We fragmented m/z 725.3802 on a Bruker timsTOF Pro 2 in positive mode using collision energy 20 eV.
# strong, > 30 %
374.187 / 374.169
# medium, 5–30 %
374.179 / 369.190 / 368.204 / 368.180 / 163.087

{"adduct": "[2M+Na]+", "formula": "C21H25N3O2", "fragments": "163.087 C9H11N2O+", "smiles": "CC(C)NC(=O)c1cccc2c1CCCN2CC(=O)Nc1ccccc1"}
